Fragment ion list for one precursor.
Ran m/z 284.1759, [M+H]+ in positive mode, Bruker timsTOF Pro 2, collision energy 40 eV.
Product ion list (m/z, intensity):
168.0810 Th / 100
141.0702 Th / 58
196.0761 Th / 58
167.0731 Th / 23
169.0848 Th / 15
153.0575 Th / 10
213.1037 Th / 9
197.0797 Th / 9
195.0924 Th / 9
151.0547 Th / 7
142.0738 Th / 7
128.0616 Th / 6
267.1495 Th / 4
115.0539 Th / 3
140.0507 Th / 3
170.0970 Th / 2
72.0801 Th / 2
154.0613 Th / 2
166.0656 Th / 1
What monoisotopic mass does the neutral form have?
283.1685
Any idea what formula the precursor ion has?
C17H22N3O+
Formula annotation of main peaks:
213.1037 C13H13N2O+; 196.0761 C13H10NO+; 168.0810 C12H10N+; 167.0731 C12H9N+; 153.0575 C11H7N+
What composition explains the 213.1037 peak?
C13H13N2O+
Formula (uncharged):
C17H21N3O
Rings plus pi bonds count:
9
Connectivity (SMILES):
Cc1nc(-c2ccccc2)ccc1C(=O)NC(C)(C)CN
